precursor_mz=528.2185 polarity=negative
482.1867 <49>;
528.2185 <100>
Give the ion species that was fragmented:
[M+Cl]-
Which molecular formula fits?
C26H39NO6S
Identify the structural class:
Macrolides and analogues / Epothilones and analogues
Molecular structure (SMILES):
CC(=Cc1csc(C)n1)C1CC2OC2CCCC(C)C(O)C(C)C(=O)C(C)(C)C(O)CC(=O)O1
Proper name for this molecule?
Epothilone A
Instrument:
Orbitrap ID-X
Which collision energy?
NCE 20
